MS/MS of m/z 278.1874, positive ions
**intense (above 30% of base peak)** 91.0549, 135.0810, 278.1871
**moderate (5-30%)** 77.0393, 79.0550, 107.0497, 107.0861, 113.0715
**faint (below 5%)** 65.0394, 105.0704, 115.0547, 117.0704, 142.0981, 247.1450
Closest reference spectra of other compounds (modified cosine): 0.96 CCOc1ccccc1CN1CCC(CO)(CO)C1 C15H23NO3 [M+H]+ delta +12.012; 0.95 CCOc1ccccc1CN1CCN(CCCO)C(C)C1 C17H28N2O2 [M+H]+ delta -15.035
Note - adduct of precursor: [M+H]+
Based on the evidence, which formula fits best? C15H23N3O2
Can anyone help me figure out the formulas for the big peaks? 135.0810 C9H11O+; 115.0547 C9H7+; 113.0715 C5H9N2O+; 107.0861 C8H11+; 107.0497 C7H7O+; 91.0549 C7H7+; 79.0550 C6H7+; 77.0393 C6H5+
Functional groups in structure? tertiary amine, urea, benzene ring
Which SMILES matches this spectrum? CCOc1ccccc1CN(C)CCN1CCNC1=O
So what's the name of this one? 1-(2-{[(2-ethoxyphenyl)methyl](methyl)amino}ethyl)imidazolidin-2-one
Which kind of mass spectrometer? Bruker timsTOF Pro 2
CE: stepped 20/40/60 eV
